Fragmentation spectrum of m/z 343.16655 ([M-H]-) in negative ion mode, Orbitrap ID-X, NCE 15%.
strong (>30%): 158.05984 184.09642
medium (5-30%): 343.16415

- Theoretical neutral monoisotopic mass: 344.1736
- Determine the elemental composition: C19H24N2O4
- What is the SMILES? CC(=O)c1cn(CCC(=O)NC(CC(C)C)C(=O)O)c2ccccc12
